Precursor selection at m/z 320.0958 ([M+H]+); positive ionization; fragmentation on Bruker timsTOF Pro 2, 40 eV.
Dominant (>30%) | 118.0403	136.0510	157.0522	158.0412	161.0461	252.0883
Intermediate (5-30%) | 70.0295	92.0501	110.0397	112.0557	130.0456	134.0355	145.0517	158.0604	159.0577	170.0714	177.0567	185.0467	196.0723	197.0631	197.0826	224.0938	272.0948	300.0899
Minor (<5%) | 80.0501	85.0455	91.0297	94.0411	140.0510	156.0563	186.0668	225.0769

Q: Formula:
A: C14H11F2N5O2
Q: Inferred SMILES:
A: O=C(Nc1ccn2nccc2n1)c1oc(C2CC2)nc1C(F)F
